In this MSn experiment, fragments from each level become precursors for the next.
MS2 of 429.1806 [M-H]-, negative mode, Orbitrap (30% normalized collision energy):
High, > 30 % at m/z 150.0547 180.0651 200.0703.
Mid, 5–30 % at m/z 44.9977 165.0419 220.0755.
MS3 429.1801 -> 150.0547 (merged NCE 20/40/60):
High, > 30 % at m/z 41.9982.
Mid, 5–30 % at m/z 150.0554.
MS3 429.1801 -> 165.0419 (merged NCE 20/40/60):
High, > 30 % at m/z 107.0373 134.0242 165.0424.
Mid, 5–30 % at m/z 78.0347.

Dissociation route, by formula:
C26H25N2O4- -(C18H18NO)-> C8H7NO3-
1. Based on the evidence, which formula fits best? C26H26N2O4
2. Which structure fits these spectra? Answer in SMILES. c1ccc2[nH]cc(C(CNC(=O)COc3ccc(OC)cc3)c3ccc(OC)cc3)c2c1
